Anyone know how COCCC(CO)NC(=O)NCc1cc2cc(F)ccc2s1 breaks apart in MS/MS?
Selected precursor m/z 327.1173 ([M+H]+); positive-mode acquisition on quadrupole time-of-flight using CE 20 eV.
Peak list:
 Peak m/z    height annotation
=============================
 120.1022      1000 C5H14NO2+
 165.0174       892   C9H6FS+
 295.0916       276 C14H16FN2O2S+
 309.1067       212 C15H18FN2O2S+
 102.0916       175  C5H12NO+
  74.0603       109   C3H8NO+
  70.0650        78    C4H8N+
 146.0818        76 C6H12NO3+
